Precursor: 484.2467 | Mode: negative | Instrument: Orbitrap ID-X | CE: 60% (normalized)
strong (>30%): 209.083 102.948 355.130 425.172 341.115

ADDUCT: [M-H]-
CANDIDATE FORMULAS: C27H31N7O2 (+0.1 ppm), C24H35ClF3N5 (+1.4 ppm), C35H32FN (+4.3 ppm); 72 CHNOPSFCl formulas within 5 ppm
FORMULA: C27H31N7O2
PRECURSOR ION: C27H30N7O2-
RDBE: 16
CLASS: Benzenoids > Benzene and substituted derivatives > Anilides
SMILES: C=CC(=O)Nc1cc(Nc2nccc(-c3c[nH]c4ccccc34)n2)c(OC)cc1N(C)CCN(C)C
